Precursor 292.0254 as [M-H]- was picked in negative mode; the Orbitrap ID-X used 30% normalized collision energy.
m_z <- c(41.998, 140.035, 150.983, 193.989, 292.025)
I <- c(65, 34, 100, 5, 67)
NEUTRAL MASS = 293.0333
CANDIDATE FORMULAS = C9H7N7O3S (-1.5 ppm), C14H9F2NO2S (+1.6 ppm), C11H10F3NO3S (-2.3 ppm), C11H8ClN5O3 (+3.8 ppm); 26 CHNOPSFCl formulas within 5 ppm
FORMULA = C11H10F3NO3S
DIAGNOSTIC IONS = 41.998 = cyanate
RDBE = 6
GROUPS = carboxylic acid; amide; thiophene; trifluoromethyl
SMILES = C(=O)(O)C1(CNC(=O)c2cscc2C(F)(F)F)CC1
